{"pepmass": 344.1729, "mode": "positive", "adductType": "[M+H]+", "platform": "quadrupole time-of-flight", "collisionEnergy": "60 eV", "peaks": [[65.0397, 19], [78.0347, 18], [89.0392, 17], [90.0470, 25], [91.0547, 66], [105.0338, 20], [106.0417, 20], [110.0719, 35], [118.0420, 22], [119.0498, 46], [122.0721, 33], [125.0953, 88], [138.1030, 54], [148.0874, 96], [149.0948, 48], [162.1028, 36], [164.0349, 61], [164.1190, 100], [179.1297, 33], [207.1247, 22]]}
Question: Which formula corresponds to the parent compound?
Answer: C17H21N5O3
Question: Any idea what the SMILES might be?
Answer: Cc1cccc([N+](=O)[O-])c1C(=O)NC1CCc2nnc(C(C)C)n2C1
